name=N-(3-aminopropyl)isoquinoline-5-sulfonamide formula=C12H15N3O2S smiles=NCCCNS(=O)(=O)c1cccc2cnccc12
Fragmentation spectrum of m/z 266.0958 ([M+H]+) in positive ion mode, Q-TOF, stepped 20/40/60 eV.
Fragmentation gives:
INTENSE (above 30% of base peak)	266.0963; 221.0388; 192.0121; 129.0578; 128.0503
MODERATE (5-30%)	249.0698; 209.0387; 156.0567; 146.0610; 102.0450; 101.0396
FAINT (below 5%)	144.0455
